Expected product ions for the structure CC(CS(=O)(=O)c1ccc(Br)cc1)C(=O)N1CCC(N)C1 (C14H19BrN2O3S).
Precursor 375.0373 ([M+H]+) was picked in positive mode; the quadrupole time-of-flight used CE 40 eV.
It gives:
202.9167 (100.0), 155.1188 (17.5), 70.0665 (15.1), 87.0931 (6.9), 174.9216 (5.4), 218.9098 (4.4), 138.0925 (4.2), 130.9510 (2.0)
CCS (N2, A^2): 180.6
